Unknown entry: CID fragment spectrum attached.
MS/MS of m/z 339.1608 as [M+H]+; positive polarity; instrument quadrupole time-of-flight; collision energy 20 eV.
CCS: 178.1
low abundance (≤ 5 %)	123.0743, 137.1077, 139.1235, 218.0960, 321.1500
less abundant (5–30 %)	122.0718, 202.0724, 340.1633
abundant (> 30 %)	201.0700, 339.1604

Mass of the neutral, [M+H]+ basis: 339.1608 - 1.0073 = 338.1535 Da
Searched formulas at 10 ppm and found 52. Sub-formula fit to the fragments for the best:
C9H17F3N10O -1.1 ppm, 84%
C12H16F2N10 +2.3 ppm, 84%
C14H22N6O2S +3.0 ppm, 90%
C12H24FN4O4P +4.7 ppm, 86%
Consensus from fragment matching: C14H22N6O2S (+3.0 ppm error, RDBE 7).
Given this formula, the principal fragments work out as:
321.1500 C14H21N6OS+, loss of water (H2O)
218.0960 C8H16N3O2S+, loss of C6H7N3
201.0700 C8H13N2O2S+, loss of C6H10N4
139.1235 C8H15N2+, loss of C6H8N4O2S
137.1077 C8H13N2+, loss of C6H10N4O2S
122.0718 C6H8N3+, loss of C8H15N3O2S
Fragment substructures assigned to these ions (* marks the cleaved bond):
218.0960 *NS(=O)(=O)c1c(CC)nn(C)c1CC
201.0700 *S(=O)(=O)c1c(CC)nn(C)c1CC
139.1235 *c1c(CC)nn(C)c1CC
137.1077 *c1c(CC)nn(C)c1CC
Formula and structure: C14H22N6O2S; CCc1nn(C)c(CC)c1S(=O)(=O)NC1CCCn2ncnc21
